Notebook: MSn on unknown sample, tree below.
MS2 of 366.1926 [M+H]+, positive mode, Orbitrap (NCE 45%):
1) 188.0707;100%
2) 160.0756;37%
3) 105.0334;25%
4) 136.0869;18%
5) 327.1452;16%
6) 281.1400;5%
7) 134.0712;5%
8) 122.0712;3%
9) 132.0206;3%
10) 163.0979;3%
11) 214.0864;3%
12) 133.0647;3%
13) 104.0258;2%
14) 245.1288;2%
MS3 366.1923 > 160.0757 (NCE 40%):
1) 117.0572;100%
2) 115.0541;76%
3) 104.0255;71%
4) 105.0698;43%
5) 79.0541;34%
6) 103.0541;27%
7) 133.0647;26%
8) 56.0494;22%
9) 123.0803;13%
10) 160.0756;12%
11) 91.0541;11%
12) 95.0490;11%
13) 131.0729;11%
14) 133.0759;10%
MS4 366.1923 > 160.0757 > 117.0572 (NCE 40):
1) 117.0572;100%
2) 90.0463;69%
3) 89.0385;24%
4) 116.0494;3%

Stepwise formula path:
C20H24N5O2+ -(C10H14N4O)-> C10H10NO+ -(C2H3O)-> C8H7N+
1. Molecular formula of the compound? C20H23N5O2
2. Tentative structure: c1cnnc(N2CCCN(C(=O)c3ccc(C(=O)NC4CC4)cc3)CC2)c1
